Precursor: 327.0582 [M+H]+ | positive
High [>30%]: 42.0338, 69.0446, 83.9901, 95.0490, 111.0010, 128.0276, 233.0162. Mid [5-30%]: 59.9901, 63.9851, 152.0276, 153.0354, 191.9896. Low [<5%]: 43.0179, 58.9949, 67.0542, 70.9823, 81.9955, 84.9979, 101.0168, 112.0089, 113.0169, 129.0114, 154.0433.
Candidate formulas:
C10H8F2N8OS (-0.2 ppm), C18H12FO3P (+0.4 ppm), C12H14N4O3S2 (+0.6 ppm), C12H6N8O4 (-0.9 ppm); 50 CHNOPSFCl formulas within 5 ppm
Deduce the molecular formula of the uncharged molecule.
C12H14N4O3S2
Precursor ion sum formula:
C12H15N4O3S2+
Fragment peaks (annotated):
233.0162 C6H9N4O2S2+; 154.0433 C6H8N3S+; 153.0354 C6H7N3S+; 152.0276 C6H6N3S+; 95.0490 C6H7O+; 63.9851 H2NOS+
Instrument:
Orbitrap ID-X
Collision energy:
NCE 60
